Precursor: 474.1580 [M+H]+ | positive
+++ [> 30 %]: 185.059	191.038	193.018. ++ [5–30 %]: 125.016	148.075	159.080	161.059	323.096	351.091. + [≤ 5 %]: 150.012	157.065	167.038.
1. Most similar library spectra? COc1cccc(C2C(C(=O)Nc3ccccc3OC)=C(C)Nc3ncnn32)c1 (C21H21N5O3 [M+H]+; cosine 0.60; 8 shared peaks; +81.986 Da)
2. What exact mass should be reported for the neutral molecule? 473.1522
3. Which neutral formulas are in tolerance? C12H27F4N7O4S2 (+1.1 ppm), C15H27ClF2N7O4P (-2.4 ppm), C25H23N5O3S (-3.0 ppm); 143 CHNOPSFCl formulas within 5 ppm
4. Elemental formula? C25H23N5O3S
5. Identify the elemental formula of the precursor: C25H24N5O3S+
6. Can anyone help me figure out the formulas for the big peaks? 351.091 C18H15N4O2S+, 185.059 C12H9O2+, 148.075 C9H10NO+
7. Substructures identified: amide; methoxy; benzene ring; thiophene
8. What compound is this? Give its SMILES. COc1ccc(NC(=O)C2=C(C)Nc3nc(-c4cccs4)nn3C2c2ccccc2OC)cc1
9. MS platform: Orbitrap ID-X
10. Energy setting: NCE 60
